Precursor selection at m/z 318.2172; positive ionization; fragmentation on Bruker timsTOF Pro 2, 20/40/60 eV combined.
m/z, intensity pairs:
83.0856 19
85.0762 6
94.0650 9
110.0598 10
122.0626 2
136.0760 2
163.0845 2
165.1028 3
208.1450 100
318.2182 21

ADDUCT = [M+H]+
FORMULA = C18H27N3O2
SMILES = Cn1ccc(CN2CCN(C(=O)C3CCCCC3)CC2)cc1=O
NAME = 4-[(4-cyclohexanecarbonylpiperazin-1-yl)methyl]-1-methyl-1,2-dihydropyridin-2-one
